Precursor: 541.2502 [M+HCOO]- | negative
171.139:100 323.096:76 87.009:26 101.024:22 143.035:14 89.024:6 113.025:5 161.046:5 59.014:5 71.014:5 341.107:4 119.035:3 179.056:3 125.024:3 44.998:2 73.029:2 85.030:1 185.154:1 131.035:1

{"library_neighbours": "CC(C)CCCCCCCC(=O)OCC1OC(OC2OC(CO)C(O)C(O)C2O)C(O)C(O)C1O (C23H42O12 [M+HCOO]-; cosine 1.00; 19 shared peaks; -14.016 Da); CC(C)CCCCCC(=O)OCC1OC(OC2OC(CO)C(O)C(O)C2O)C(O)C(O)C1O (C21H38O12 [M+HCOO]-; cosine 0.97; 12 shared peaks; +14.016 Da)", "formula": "C22H40O12", "rdbe": "3", "smiles": "CC(C)CCCCCCC(=O)OCC1OC(OC2OC(CO)C(O)C(O)C2O)C(O)C(O)C1O", "instrument": "Orbitrap ID-X", "collision_energy": "NCE 30%"}
